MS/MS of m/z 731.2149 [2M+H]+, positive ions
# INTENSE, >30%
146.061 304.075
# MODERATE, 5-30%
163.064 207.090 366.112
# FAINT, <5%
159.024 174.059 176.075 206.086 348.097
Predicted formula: C16H19N3O5S. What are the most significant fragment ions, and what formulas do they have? 366.112 C16H20N3O5S+, 146.061 C9H8NO+. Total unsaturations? 9. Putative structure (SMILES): COCn1nc(C)c(S(=O)(=O)N2CCc3cccc(C(=O)O)c32)c1C. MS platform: Bruker timsTOF Pro 2. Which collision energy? 40 eV. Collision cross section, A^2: 252.8.
